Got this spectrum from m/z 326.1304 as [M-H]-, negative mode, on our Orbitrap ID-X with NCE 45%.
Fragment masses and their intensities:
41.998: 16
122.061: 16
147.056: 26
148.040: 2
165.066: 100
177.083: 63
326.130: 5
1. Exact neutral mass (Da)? 327.1383
2. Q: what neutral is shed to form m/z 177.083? C8H7NO2
3. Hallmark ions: 41.998 = cyanate
4. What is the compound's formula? C18H18FN3O2
5. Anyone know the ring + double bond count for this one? 11
6. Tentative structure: Cc1cc(C)c(C(=O)NCCc2c[nH]c3ccc(F)cc23)c(=O)[nH]1
